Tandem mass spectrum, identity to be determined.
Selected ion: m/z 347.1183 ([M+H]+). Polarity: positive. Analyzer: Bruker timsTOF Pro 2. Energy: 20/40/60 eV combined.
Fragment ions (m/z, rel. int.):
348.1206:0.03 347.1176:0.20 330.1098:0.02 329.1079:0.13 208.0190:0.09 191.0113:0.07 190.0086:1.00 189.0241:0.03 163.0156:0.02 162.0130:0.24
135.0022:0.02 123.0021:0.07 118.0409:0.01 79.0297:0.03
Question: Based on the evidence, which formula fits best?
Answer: C16H18N4O3S
Question: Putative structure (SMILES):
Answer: O=C(O)CCC1CCCCN1C(=O)c1csc(-c2ncccn2)n1
